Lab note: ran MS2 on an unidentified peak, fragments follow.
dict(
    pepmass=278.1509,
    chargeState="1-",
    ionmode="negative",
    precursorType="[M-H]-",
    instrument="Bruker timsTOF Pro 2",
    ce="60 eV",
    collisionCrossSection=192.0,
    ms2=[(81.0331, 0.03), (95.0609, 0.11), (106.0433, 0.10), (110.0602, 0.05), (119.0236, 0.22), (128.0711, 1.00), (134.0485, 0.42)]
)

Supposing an [M-H]- ion, M works out to 278.1509 + 1.0073 = 279.1582 Da.
formula_candidates=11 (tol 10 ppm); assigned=C14H21N3O3; error=-0.4 ppm; rdbe=6
Taking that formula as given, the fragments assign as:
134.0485 C7H6N2O-, loss of C7H14NO2
128.0711 C6H10NO2-, loss of C8H10N2O
110.0602 C6H8NO-, loss of C8H12N2O2
95.0609 C5H7N2-, loss of C9H13NO3
81.0331 C5H5O-, loss of C9H15N3O2
Result: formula C14H21N3O3, SMILES C(=O)(Cc1c(C)nn(C)c1C)N(CC(=O)O)CC1CC1
